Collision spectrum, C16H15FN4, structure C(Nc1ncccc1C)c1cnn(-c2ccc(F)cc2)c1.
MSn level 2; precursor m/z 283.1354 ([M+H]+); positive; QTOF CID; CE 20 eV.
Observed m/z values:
> 30 %: m/z 121.077 [C7H9N2+] 175.067 [C10H8FN2+]
5–30 %: m/z 163.068 [C9H8FN2+] 283.136 [C16H16FN4+]
≤ 5 %: m/z 92.050 [C6H6N+]
Collision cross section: 169.2
